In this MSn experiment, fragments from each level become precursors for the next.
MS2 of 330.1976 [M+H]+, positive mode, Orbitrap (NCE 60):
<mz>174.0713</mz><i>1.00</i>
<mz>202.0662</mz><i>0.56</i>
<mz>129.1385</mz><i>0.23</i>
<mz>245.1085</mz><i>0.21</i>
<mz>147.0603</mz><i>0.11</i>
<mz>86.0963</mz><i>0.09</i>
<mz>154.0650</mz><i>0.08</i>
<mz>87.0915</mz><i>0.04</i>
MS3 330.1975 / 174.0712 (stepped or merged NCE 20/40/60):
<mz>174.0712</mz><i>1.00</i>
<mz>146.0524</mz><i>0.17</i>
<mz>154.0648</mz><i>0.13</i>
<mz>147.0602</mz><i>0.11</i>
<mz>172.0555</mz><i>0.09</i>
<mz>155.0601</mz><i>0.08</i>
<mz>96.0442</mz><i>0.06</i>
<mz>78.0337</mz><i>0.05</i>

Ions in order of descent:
C19H25FN3O+, minus C8H16N2O gives C11H9FN+
FORMULA: C19H24FN3O
SMILES: CCCN1CCN(C(=O)Cc2cccn2-c2ccc(F)cc2)CC1
NAME: 2-[1-(4-FLUOROPHENYL)-1H-PYRROL-2-YL]-1-(4-PROPYLPIPERAZIN-1-YL)ETHAN-1-ONE
